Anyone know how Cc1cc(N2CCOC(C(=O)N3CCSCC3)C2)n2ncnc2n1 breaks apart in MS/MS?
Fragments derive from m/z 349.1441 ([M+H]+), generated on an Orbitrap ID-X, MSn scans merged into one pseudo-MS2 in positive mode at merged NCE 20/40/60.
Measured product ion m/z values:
peaks <- data.frame(moz = c(349.1437, 218.1036, 190.0722, 176.0930, 175.0614, 162.0773, 149.0821, 149.0695, 148.0742, 130.0320, 125.0709, 122.0586, 109.0507, 87.0262, 67.0289, 66.0337),
  h = c(100, 37, 2, 31, 5, 25, 24, 5, 3, 3, 4, 5, 14, 2, 8, 2))
